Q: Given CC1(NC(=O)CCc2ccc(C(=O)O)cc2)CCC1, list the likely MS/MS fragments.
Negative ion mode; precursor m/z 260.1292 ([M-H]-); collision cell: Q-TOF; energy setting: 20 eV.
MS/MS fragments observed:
high, above 30% of base peak: 216.139 [C14H18NO-] / 260.129 [C15H18NO3-]. mid, 5-30%: 148.077 [C9H10NO-] / 188.108 [C12H14NO-].
CCS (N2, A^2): 170.2
